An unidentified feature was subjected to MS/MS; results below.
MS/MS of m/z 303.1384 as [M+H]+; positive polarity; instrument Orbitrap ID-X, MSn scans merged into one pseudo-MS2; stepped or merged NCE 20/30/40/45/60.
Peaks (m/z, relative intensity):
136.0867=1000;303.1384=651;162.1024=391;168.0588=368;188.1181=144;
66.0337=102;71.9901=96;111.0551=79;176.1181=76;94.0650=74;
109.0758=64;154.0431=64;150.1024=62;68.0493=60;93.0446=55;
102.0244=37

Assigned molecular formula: C14H18N6S. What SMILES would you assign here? Cc1ccnc(N2CCN(c3nnc(C4CC4)s3)CC2)n1.
